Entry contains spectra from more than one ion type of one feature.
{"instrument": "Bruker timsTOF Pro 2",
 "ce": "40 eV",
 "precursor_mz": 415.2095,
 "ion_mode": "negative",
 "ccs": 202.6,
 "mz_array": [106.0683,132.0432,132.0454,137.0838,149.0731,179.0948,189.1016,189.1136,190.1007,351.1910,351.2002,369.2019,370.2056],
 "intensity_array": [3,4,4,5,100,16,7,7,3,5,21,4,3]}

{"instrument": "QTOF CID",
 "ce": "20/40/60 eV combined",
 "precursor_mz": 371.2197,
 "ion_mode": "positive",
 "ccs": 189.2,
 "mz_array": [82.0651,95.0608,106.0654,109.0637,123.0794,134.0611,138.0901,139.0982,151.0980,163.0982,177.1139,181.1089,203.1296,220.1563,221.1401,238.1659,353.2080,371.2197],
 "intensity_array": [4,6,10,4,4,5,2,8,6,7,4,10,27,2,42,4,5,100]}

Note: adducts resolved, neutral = 370.2113 from 415.2095 as [M+HCOO]-, 370.2124 from 371.2197 as [M+H]+.
Elemental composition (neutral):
C19H26N6O2
Identify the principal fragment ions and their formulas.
from the [M+H]+ precursor, 221.1401 C11H17N4O+, 203.1296 C11H15N4+, 181.1089 C8H13N4O+, 139.0982 C6H11N4+, 106.0654 C7H8N+
Top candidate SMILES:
n1cnc(N2CC(O)CC2CNC(=O)CCc2ccncc2)cc1N(C)C
Molecule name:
N-{[(2R,4R)-1-[6-(dimethylamino)pyrimidin-4-yl]-4-hydroxypyrrolidin-2-yl]methyl}-3-(pyridin-4-yl)propanamide
